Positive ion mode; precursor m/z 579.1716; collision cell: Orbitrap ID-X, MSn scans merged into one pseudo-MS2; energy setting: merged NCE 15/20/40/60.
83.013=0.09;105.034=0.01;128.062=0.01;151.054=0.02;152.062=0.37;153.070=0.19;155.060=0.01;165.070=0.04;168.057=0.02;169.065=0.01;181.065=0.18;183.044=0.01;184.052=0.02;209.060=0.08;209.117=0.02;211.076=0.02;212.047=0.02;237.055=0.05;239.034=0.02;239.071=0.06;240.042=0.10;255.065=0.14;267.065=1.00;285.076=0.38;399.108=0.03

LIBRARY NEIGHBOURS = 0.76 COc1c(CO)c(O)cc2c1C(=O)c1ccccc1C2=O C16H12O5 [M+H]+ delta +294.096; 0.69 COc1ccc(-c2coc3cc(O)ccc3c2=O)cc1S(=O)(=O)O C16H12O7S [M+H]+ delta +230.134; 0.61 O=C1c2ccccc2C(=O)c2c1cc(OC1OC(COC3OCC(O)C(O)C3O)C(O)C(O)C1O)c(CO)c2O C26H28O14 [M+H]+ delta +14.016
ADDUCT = [M+H]+
FORMULA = C27H30O14
FRAGMENTS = 285.076 C16H13O5+; 267.065 C16H11O4+; 255.065 C15H11O4+; 240.042 C14H8O4+; 83.013 C4H3O2+
RDBE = 13
CLASS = Benzenoids > Anthracenes > Anthraquinones
SMILES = COc1c(CO)c(OC2OC(COC3OCC(O)C(O)C3O)C(O)C(O)C2O)cc2c1C(=O)c1ccccc1C2=O
NAME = damnacanthol-3-O-beta-primeveroside
MAIN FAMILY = Rubiaceae
